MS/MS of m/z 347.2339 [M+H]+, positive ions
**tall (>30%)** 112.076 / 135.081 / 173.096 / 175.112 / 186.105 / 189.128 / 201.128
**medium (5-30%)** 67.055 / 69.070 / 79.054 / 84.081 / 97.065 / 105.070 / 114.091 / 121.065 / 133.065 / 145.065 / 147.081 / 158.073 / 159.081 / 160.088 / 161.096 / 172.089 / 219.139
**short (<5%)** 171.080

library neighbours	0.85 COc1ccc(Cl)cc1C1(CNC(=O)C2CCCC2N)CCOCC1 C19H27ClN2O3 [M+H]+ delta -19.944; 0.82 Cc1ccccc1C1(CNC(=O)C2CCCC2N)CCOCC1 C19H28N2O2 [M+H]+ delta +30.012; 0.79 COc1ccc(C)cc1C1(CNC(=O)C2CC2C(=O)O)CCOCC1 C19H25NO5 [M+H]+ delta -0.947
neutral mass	346.2256
formula	C20H30N2O3
fragments	201.128 C14H17O+, 135.081 C9H11O+, 112.076 C6H10NO+
rdbe	7
smiles	COc1ccc(C)cc1C1(CNC(=O)C2CCC(N)C2)CCOCC1
instrument	Bruker timsTOF Pro 2
collision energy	40 eV
ccs	188.9
